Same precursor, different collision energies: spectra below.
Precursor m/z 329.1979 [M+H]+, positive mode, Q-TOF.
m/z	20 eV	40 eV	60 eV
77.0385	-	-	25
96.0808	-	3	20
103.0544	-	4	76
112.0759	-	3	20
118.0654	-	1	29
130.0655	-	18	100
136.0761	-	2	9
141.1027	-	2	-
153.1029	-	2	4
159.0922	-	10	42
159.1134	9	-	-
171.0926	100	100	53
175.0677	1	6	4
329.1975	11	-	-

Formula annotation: C18H24N4O2. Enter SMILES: Cc1ncc(CN2CCCC(O)(CC(N)=O)C2)n1-c1ccccc1.
